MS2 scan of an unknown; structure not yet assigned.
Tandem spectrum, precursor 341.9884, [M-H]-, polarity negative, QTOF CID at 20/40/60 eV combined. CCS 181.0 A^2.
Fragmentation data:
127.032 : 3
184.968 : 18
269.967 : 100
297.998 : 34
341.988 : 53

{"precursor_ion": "C13H10Cl2N3O2S-", "fragments": "297.998 C12H10Cl2N3S-; 269.967 C10H6Cl2N3S-", "neutral_losses": "CO2 (carbon dioxide) to 297.998", "formula": "C13H11Cl2N3O2S", "rdbe": "9", "groups": "carboxylic acid; aniline nitrogen; benzene ring; pyrrolidine; aryl chloride", "smiles": "O=C(O)C1CCCN1c1nnc(-c2cc(Cl)cc(Cl)c2)s1"}
